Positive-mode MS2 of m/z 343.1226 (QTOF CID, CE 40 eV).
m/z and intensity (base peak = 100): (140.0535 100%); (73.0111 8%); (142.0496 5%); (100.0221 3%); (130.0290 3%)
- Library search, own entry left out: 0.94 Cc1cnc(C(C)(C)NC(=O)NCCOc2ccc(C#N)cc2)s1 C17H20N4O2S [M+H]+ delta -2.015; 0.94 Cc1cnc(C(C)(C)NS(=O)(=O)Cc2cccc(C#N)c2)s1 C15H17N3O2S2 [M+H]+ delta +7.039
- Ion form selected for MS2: [M+H]+
- Which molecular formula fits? C17H18N4O2S
- Deduced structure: Cc1cnc(C(C)(C)NC(=O)CNC(=O)c2ccc(C#N)cc2)s1
